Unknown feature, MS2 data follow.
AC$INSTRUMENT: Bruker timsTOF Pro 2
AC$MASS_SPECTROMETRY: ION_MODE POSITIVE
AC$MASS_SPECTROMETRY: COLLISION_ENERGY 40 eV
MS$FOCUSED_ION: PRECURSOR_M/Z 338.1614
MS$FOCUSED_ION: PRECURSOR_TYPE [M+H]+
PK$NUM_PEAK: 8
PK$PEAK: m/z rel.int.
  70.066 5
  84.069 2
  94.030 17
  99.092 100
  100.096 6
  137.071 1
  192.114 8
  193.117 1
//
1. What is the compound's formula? C18H19N5O2
2. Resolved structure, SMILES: O=C(c1ccc[nH]1)N1CCN(Cc2nc(-c3ccccc3)no2)CC1
3. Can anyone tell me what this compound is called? 1-[(3-phenyl-1,2,4-oxadiazol-5-yl)methyl]-4-(1H-pyrrole-2-carbonyl)piperazine
